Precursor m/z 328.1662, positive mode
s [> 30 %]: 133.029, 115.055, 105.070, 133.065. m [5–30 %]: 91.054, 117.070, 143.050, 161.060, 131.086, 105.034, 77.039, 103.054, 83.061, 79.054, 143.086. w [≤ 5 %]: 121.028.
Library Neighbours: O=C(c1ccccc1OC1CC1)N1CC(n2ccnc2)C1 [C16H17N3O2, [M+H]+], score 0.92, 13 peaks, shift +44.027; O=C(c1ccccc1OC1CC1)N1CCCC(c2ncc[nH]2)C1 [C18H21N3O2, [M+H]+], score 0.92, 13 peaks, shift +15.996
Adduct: [M+H]+
Formula: C18H21N3O3
Precursor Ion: C18H22N3O3+
Fragments: 133.065 C9H9O+; 133.029 C8H5O2+; 115.055 C9H7+; 105.070 C8H9+; 91.054 C7H7+
Diagnostic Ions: 105.034 = benzoyl, 77.039 = phenyl
Groups: amide, alcohol, benzene ring, pyrazole
Smiles: c1nn(C2C(O)CC2NC(=O)c2ccccc2OC2CC2)cc1C
Instrument: Bruker timsTOF Pro 2
Collision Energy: 40 eV
Ccs: 177.2
